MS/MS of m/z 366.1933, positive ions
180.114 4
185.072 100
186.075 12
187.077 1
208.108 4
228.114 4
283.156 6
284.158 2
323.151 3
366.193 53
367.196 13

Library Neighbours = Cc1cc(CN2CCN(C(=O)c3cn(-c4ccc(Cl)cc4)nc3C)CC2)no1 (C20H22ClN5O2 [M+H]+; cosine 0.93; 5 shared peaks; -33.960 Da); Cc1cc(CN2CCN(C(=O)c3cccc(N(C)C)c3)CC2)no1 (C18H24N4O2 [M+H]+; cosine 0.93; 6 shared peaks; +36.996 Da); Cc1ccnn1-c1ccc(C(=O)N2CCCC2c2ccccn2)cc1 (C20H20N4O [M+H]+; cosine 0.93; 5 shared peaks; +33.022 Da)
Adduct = [M+H]+
Formula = C20H23N5O2
Smiles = Cc1cc(CN2CCN(C(=O)c3cnn(-c4ccccc4C)c3)CC2)no1
Instrument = Bruker timsTOF Pro 2
Collision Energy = 20 eV
Ccs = 200.5
